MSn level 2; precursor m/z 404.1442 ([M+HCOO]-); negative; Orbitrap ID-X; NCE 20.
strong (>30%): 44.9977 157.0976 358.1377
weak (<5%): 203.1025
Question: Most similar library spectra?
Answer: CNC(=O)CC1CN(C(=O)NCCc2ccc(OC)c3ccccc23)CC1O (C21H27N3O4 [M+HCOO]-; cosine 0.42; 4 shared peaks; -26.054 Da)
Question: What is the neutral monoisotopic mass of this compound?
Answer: 359.1457
Question: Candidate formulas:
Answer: C16H20F3N3O3 (+0.9 ppm), C12H30N3O3PS2 (-1.7 ppm), C14H31ClNO3PS (+2.6 ppm), C13H27ClFN3O3S (+4.0 ppm); 35 CHNOPSFCl formulas within 5 ppm
Question: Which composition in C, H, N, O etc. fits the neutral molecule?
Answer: C16H20F3N3O3
Question: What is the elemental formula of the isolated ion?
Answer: C17H21F3N3O5-
Question: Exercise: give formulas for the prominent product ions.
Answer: 358.1377 C16H19F3N3O3-; 157.0976 C7H13N2O2-
Question: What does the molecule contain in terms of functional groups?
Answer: amide, alcohol, urea, benzene ring, pyrrolidine, trifluoromethyl
Question: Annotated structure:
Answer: CNC(=O)CC1CN(C(=O)NCc2cccc(C(F)(F)F)c2)CC1O
